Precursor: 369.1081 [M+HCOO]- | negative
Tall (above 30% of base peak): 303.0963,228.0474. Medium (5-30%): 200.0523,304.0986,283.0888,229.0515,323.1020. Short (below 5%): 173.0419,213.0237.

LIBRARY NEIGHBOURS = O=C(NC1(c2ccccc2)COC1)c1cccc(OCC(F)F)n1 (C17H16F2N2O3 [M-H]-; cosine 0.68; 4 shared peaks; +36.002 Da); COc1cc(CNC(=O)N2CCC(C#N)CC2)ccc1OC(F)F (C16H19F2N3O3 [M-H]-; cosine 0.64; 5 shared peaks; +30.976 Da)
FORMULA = C13H16F4N2O3
NEUTRAL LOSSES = CH2O2 (formic acid from the adduct) to 323.1020
SMILES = COc1cc(CNC(=O)N(C)CC(F)F)ccc1OC(F)F
INSTRUMENT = Bruker timsTOF Pro 2
COLLISION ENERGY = stepped 20/40/60 eV
CCS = 189.4
